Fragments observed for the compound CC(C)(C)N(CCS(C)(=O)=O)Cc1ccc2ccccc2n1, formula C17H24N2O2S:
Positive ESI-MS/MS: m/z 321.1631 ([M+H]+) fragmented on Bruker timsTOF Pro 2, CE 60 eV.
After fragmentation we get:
115.055 100
142.066 97
116.050 36
140.050 35
130.066 24
157.077 9
129.058 5
89.039 4
156.081 4
CCS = 169.9
